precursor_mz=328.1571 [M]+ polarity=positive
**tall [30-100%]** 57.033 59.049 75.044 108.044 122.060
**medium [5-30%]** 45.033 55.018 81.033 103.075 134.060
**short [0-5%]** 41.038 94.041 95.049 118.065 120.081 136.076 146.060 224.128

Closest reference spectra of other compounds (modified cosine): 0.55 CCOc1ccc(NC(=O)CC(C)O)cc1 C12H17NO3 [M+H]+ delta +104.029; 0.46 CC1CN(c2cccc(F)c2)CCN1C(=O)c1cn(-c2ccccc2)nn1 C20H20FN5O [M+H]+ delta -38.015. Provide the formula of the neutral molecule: C16H26NO4S+. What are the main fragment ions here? 122.060 C7H8NO+; 108.044 C6H6NO+; 103.075 C5H11O2+; 75.044 C3H7O2+; 59.049 C3H7O+; 57.033 C3H5O+; 55.018 C3H3O+; 45.033 C2H5O+. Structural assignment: CCOCC(O)COc1ccc(NC(=O)CC[S+](C)C)cc1. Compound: Suplatast. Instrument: Orbitrap ID-X. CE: NCE 60.
